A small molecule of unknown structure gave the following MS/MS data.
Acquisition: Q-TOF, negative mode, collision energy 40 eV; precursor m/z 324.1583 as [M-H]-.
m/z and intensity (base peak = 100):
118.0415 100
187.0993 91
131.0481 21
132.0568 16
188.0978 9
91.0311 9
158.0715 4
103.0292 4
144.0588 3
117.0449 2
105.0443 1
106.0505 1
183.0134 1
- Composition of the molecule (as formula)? C16H19N7O
- Candidate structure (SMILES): c1(C#N)ccc(N2CCN(C(=O)NCc3ccnn3C)CC2)nc1
